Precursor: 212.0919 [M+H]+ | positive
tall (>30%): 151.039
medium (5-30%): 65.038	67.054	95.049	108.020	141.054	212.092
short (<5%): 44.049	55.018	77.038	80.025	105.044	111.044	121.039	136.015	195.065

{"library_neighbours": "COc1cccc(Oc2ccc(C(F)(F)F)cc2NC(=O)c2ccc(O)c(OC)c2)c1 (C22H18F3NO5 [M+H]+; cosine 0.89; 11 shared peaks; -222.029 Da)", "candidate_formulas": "C10H13NO4 (+0.8 ppm), C8H15F2NOS (+1.8 ppm), C7H14FNO5 (-4.6 ppm), C5H14ClN5O2 (+4.8 ppm)", "formula": "C10H13NO4", "rdbe": "5", "class": "Phenols", "groups": "amide; phenol; alcohol; methoxy; benzene ring", "name": "Bryonamide B", "smiles": "COc1cc(C(=O)NCCO)ccc1O", "instrument": "Orbitrap ID-X", "collision_energy": "NCE 15/20/60 merged"}
